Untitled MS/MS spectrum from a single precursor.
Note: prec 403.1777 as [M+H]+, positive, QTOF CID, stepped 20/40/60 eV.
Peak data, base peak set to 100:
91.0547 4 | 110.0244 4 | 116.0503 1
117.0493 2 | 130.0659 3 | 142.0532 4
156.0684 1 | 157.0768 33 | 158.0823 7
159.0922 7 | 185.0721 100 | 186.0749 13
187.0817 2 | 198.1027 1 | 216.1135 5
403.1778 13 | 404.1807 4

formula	C23H22N4O3
smiles	N(C)(C(=O)c1ccc2nc(C)c(C)nc2c1)C1CC(=O)N(Cc2ccccc2)C1=O
